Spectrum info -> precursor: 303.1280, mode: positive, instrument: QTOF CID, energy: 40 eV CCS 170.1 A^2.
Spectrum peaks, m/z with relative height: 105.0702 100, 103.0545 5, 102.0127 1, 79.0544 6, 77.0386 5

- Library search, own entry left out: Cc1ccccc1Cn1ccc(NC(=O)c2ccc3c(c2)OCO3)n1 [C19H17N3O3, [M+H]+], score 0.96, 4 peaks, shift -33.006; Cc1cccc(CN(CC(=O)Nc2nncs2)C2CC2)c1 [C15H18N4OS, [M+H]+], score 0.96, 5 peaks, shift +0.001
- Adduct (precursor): [M+H]+
- Calc. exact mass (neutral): 302.1201
- Which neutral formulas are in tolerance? C7H20ClFN8S (+1.0 ppm), C15H18N4OS (+2.0 ppm), C12H24F2O2S2 (+7.1 ppm); 40 CHNOPSFCl formulas within 10 ppm
- Anyone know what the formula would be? C15H18N4OS
- Which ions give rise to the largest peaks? 105.0702 C8H9+; 79.0544 C6H7+; 77.0386 C6H5+
- Deduced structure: c1cc(CN(CC(=O)Nc2nncs2)C2CC2)ccc1C
